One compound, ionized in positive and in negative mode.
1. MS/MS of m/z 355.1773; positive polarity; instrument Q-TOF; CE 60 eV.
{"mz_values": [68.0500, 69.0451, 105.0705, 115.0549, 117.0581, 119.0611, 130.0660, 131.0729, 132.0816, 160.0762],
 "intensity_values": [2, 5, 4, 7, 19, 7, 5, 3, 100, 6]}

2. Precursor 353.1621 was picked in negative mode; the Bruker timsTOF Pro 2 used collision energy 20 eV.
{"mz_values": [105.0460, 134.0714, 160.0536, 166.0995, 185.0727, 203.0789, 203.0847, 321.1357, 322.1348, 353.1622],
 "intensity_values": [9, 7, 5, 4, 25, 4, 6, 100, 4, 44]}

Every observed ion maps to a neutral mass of 354.1700 from 355.1773 as [M+H]+; 354.1694 from 353.1621 as [M-H]-.
- Chemical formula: C19H22N4O3
- What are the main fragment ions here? from the [M+H]+ precursor, 160.0762 C10H10NO+; 132.0816 C9H10N+; 119.0611 C7H7N2+; 117.0581 C8H7N+; 115.0549 C9H7+
- Inferred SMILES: COC1CC(c2ncc[nH]2)N(C(=O)CN2C(=O)CCc3ccccc32)C1
